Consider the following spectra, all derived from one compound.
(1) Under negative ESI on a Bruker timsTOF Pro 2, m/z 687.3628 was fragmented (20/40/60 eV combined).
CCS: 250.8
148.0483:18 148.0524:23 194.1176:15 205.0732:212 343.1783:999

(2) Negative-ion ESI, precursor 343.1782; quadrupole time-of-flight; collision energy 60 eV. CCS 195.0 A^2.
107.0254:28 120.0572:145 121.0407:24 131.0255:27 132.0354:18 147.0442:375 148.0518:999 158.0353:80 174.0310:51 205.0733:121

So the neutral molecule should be 344.1850 from 687.3628 as [2M-H]-, 344.1855 from 343.1782 as [M-H]-.
{"formula": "C18H24N4O3", "fragments": "from the [2M-H]- precursor, 343.1783 C18H23N4O3-; 205.0732 C9H9N4O2-", "smiles": "O=C(CCC1CCCCC1)NCC(=O)Nc1ccc2[nH]c(=O)[nH]c2c1"}
